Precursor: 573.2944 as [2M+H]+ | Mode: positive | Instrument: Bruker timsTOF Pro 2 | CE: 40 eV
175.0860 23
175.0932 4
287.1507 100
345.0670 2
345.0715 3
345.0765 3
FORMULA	C15H18N4O2
FRAGMENTS	287.1507 C15H19N4O2+, 175.0860 C10H11N2O+
SMILES	CC(C)c1noc(CNc2ccc3c(c2)CCNC3=O)n1
